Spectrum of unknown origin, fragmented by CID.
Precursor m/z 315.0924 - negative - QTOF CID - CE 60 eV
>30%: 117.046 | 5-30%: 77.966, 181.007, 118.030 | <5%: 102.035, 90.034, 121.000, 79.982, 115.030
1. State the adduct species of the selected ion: [M-H]-
2. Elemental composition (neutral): C15H16N4O2S
3. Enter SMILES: N#Cc1cccc(S(=O)(=O)NCc2cnn3c2CCCC3)c1
